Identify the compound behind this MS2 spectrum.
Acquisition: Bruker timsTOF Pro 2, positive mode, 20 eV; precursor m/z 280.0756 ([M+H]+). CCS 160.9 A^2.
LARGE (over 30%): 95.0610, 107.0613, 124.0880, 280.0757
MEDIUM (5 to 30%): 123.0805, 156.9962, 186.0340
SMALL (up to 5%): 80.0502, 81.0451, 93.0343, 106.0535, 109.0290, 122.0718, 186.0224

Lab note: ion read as [M+H]+, so M = 280.0756 - 1.0073 = 279.0683 Da.
Elemental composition C12H13N3O3S (+2.0 ppm, RDBE 8), picked from 39 formulas within 10 ppm.
Product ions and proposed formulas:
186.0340 C6H8N3O2S+, loss of C6H6O
186.0224 C7H8NO3S+, loss of C5H6N2
156.9962 C6H5O3S+, loss of C6H9N3
124.0880 C6H10N3+, loss of C6H4O3S
107.0613 C6H7N2+, loss of C6H7NO3S
106.0535 C6H6N2+, loss of C6H8NO3S
95.0610 C5H7N2+, loss of C7H7NO3S
Which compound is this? 2-{[3-(1H-pyrazol-3-yl)azetidin-1-yl]sulfonyl}phenol, C12H13N3O3S, SMILES O=S(=O)(c1ccccc1O)N1CC(c2cc[nH]n2)C1.
